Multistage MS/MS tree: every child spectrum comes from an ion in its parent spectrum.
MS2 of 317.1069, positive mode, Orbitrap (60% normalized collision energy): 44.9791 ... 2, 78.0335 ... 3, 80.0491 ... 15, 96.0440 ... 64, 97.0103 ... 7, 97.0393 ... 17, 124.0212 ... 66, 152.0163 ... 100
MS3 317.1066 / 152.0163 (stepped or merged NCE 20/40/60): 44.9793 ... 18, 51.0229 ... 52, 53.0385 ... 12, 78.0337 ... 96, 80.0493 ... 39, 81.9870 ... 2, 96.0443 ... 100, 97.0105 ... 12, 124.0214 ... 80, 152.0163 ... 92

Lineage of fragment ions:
C15H17N4O2S+, minus C8H11N3O gives C7H6NOS+
adduct	[M+H]+
formula	C15H16N4O2S
smiles	CSc1ncccc1C(=O)N1CCC(Oc2ncccn2)C1
